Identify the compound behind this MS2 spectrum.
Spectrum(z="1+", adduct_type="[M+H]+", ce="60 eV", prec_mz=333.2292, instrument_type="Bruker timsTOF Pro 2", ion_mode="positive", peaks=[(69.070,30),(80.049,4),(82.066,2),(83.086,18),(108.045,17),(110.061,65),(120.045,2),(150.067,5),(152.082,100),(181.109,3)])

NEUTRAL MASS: 332.2212
PRECURSOR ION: C18H29N4O2+
FORMULA: C18H28N4O2
SMILES: CC1CC(C(=O)N2CCC(c3cc(O)nc(N)n3)C2)CC(C)(C)C1
NAME: 2-amino-6-[1-(3,3,5-trimethylcyclohexanecarbonyl)pyrrolidin-3-yl]pyrimidin-4-ol
